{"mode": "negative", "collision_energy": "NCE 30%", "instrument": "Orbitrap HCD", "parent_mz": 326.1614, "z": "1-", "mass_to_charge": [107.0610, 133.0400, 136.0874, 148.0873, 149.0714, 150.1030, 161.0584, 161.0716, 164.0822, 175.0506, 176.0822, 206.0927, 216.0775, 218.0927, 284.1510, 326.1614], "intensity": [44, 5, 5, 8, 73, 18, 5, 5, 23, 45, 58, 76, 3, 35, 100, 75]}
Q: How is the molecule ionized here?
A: [M-H]-
Q: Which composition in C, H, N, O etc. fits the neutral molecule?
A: C17H21N5O2
Q: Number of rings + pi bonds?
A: 10
Q: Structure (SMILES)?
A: CC(=O)Nc1cccc(NC(=O)CN2Cc3cn[nH]c3C(C)C2)c1
